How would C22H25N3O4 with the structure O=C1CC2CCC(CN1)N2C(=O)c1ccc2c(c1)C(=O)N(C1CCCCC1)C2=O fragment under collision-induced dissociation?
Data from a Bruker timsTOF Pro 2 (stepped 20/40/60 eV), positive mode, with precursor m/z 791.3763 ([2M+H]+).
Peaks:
123.0918 : 2 C7H11N2+ | 256.0978 : 4 C15H14NO3+ | 354.1825 : 31 C20H24N3O3+ | 378.1818 : 12 C22H24N3O3+ | 396.1929 : 100 C22H26N3O4+ | 791.3771 : 8
Collision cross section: 268.2
